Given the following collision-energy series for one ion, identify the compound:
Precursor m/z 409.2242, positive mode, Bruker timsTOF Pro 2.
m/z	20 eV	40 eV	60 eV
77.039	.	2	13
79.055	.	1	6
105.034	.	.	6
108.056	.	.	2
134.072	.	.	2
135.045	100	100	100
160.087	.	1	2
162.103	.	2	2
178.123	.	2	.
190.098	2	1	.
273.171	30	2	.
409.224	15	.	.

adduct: [M+H]+
fragments: 273.171 C15H21N4O+; 135.045 C8H7O2+; 77.039 C6H5+
formula: C23H28N4O3
smiles: O=C(C1CCN(c2ncccn2)CC1)N(Cc1ccc2c(c1)OCO2)C1CCCC1
